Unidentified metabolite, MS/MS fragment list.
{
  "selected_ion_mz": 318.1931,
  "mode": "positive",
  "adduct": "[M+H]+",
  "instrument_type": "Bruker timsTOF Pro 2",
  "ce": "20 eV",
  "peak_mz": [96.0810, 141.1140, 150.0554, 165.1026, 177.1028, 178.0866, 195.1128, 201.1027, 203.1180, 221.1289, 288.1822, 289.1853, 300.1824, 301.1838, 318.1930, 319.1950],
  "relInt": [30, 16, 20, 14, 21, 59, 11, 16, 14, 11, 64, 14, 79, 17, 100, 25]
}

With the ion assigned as [M+H]+, the free molecule has mass 318.1931 - 1.0073 = 317.1858.
Only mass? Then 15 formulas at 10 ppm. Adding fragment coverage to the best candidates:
C13H24FN5O3 -1.6 ppm, 52%
C16H23N5O2 +2.0 ppm, 86%
C16H31NOS2 +3.5 ppm, 66%
C11H24ClN9 +4.7 ppm, 52%
Annotation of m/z 177.1028 as C10H13N2O+ requires C16H23N5O2; C16H31NOS2 cannot supply it.
C16H23N5O2 explains the most fragment signal, so it is taken as the formula (+2.0 ppm, 8 rings plus double bonds).
Assigned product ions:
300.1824 C16H22N5O+, loss of water (H2O)
288.1822 C15H22N5O+, loss of formaldehyde (CH2O)
195.1128 C10H15N2O2+, loss of C6H9N3
178.0866 C10H12NO2+, loss of C6H12N4
177.1028 C10H13N2O+, loss of C6H11N3O
165.1026 C9H13N2O+, loss of C7H11N3O
150.0554 C8H8NO2+, loss of C8H16N4
141.1140 C6H13N4+, loss of C10H11NO2
96.0810 C6H10N+, loss of C10H14N4O2
Annotated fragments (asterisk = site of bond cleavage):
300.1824 *CCC(NCc1cn(C(C)C)nn1)C(*)c1ccc(OC)nc1
288.1822 *c1ccc(C2OCCC2NCc2cn(C(C)C)nn2)cn1
195.1128 *NC1CCOC1c1ccc(OC)nc1
178.0866 *C1CCOC1c1ccc(OC)nc1
This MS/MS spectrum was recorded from COc1ccc(C2OCCC2NCc2cn(C(C)C)nn2)cn1, which has the formula C16H23N5O2.
